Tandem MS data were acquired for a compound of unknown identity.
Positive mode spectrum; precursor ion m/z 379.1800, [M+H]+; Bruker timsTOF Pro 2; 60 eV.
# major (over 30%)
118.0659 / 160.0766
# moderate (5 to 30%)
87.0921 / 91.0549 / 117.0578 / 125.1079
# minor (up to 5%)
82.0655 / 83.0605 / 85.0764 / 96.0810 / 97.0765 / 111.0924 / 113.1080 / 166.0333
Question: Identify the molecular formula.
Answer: C18H26N4O3S
Question: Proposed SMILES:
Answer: CC(=O)N1CCc2ccc(S(=O)(=O)N3CCC(N4CCNCC4)C3)cc21
